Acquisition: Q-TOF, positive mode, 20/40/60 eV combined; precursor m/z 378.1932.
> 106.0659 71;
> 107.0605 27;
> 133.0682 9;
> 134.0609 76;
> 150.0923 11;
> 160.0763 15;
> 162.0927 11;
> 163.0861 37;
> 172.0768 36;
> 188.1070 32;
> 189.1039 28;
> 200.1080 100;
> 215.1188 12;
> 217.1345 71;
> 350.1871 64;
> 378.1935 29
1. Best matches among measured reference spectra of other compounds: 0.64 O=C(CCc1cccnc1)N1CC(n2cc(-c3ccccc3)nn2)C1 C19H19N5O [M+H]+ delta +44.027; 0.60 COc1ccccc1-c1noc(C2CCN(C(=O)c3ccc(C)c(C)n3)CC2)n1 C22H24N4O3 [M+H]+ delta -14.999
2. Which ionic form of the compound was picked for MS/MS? [M+H]+
3. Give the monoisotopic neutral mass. 377.1852
4. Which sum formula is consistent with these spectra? C21H23N5O2
5. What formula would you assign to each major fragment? 215.1188 C13H15N2O+, 189.1039 C11H13N2O+, 172.0768 C11H10NO+, 163.0861 C9H11N2O+, 162.0927 C10H12NO+, 160.0763 C10H10NO+, 134.0609 C8H8NO+, 106.0659 C7H8N+
6. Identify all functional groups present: amide; benzene ring; pyridine
7. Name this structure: 1-{3-[4-(4-ethoxyphenyl)-1H-1,2,3-triazol-1-yl]azetidin-1-yl}-3-(pyridin-3-yl)propan-1-one
8. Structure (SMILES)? CCOc1ccc(-c2cn(C3CN(C(=O)CCc4cccnc4)C3)nn2)cc1
